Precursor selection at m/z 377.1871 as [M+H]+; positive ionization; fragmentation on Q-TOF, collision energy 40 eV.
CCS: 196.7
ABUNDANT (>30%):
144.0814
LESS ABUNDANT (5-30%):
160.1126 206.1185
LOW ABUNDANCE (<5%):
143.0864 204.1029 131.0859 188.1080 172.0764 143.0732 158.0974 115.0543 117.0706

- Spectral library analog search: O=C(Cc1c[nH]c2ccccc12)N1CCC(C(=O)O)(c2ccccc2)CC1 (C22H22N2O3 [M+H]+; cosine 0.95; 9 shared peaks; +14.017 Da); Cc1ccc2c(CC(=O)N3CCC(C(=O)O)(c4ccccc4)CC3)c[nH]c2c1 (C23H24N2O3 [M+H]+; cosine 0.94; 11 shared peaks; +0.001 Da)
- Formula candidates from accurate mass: C23H24N2O3 (+3.0 ppm), C23H24F4 (-4.2 ppm), C10H24ClF3N10 (-7.4 ppm); 77 CHNOPSFCl formulas within 10 ppm
- Determine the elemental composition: C23H24N2O3
- Top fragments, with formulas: 206.1185 C12H16NO2+; 160.1126 C11H14N+; 144.0814 C10H10N+
- Structure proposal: Cc1cccc2c(CC(=O)N3CCC(C(=O)O)(c4ccccc4)CC3)c[nH]c12
- Common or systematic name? 1-[2-(7-methyl-1H-indol-3-yl)acetyl]-4-phenylpiperidine-4-carboxylic acid
